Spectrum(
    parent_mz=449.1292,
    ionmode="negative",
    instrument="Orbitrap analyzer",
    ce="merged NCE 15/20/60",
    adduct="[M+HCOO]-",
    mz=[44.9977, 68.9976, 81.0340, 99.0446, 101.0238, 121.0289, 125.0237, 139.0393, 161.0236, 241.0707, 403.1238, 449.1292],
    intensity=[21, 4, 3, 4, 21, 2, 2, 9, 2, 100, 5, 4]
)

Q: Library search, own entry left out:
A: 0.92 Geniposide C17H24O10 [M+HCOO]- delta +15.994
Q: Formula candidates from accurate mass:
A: C14H16N10O5 (+1.2 ppm), C17H24O11 (-2.1 ppm), C19H24ClF3N2S (+2.3 ppm), C9H22ClF5N8S (+3.3 ppm), C12H21FN10OS2 (-3.8 ppm); 84 CHNOPSFCl formulas within 5 ppm
Q: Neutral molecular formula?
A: C17H24O11
Q: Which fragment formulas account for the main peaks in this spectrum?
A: 241.0707 C11H13O6-; 101.0238 C4H5O3-; 44.9977 CHO2-
Q: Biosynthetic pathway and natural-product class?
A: Terpenoids / Monoterpenoids / Iridoids monoterpenoids
Q: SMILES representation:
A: C1(O)C=C(CO)C2C(OC3OC(CO)C(O)C(O)C3O)OC=C(C(=O)OC)C12
Q: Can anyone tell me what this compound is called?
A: Feretoside
Q: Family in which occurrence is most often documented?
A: Rubiaceae
